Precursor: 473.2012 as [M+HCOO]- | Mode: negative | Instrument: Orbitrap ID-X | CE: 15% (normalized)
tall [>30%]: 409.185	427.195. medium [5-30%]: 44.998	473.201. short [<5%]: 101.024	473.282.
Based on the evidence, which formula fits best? C21H32O9
What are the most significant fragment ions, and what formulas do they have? 427.195 C21H31O9-, 409.185 C21H29O8-, 44.998 CHO2-
What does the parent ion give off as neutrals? CH2O2 (formic acid from the adduct) to 427.195
What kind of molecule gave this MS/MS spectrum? Prenol lipids / Terpene lactones
What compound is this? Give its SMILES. C=C1C(=O)OC2CC(C)=C(C(C)CCCOC3OC(CO)C(O)C(O)C3O)C(O)C12
